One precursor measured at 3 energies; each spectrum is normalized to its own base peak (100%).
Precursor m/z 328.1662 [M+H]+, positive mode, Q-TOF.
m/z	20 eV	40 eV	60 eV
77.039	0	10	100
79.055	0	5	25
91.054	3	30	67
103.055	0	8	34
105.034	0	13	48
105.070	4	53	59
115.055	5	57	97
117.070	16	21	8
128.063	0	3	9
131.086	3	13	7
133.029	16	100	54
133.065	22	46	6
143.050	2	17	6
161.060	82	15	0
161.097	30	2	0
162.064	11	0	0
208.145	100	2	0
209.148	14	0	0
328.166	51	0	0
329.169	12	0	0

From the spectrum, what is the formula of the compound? C18H21N3O3
2D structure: Cc1cnn(C2C(O)CC2NC(=O)c2ccccc2OC2CC2)c1
